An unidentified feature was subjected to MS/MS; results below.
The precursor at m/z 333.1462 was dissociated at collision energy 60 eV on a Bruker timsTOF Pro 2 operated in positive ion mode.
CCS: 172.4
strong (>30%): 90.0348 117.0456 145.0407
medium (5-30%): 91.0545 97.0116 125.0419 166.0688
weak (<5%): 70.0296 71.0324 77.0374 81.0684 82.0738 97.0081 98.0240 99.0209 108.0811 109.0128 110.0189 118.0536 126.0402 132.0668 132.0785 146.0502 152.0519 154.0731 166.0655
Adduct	[M+H]+
Formula	C18H16N6O
Smiles	N#Cc1ccc(N2CCN(C(=O)c3ccc4[nH]cnc4c3)CC2)nc1
